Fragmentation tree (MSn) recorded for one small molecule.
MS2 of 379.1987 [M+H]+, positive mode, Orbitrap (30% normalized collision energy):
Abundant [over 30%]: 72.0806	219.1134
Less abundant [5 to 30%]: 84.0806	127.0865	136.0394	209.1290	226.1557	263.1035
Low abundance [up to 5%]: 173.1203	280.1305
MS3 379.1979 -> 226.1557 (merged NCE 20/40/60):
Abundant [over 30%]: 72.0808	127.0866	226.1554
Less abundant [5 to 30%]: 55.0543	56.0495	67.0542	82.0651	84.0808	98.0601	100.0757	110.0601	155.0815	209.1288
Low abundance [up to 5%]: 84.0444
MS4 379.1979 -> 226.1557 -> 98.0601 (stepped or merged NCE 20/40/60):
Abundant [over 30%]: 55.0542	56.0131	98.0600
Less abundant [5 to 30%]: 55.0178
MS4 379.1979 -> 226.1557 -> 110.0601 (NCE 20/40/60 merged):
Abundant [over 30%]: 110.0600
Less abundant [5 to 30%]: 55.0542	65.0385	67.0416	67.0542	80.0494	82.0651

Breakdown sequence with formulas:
C18H27N4O5+ -(C7H7NO3)-> C11H20N3O2+ -(C6H12N2O)-> C5H8NO+
C18H27N4O5+ -(C7H7NO3)-> C11H20N3O2+ -(C5H12N2O)-> C6H8NO+
Formula: C18H26N4O5
Class: Carboxylic acids and derivatives / Amino acids, peptides, and analogues
Smiles: NC(CCCCNC(=O)OCc1ccc([N+](=O)[O-])cc1)C(=O)N1CCCC1
